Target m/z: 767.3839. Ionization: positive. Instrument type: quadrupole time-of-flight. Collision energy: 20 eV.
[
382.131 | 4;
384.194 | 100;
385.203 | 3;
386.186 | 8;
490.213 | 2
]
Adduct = [2M+H]+
Formula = C18H29N3O4S
Fragments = 384.194 C18H30N3O4S+
